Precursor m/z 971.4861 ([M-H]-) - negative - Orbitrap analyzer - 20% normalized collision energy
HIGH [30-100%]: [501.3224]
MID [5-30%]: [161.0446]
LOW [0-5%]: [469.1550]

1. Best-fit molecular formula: C48H76O20
2. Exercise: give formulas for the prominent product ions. 501.3224 C30H45O6-, 469.1550 C18H29O14-
3. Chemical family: Lipids and lipid-like molecules / Steroids and steroid derivatives
4. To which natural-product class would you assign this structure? Terpenoids / Triterpenoids / Lupane triterpenoids
5. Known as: Isochiisanoside
6. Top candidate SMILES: C=C(C)C1CCC2(C(=O)OC3OC(COC4OC(CO)C(OC5OC(C)C(O)C(O)C5O)C(O)C4O)C(O)C(O)C3O)CCC3(C)C(CC(O)C4C5(C)C(CC(=O)O)OC(C)(C)C5CCC43C)C12
7. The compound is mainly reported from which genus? Eleutherococcus
